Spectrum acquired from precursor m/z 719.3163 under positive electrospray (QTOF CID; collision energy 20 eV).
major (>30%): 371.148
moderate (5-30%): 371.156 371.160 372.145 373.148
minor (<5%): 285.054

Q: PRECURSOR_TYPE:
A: [2M+Na]+
Q: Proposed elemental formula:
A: C17H24N4O2S
Q: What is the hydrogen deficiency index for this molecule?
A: 8
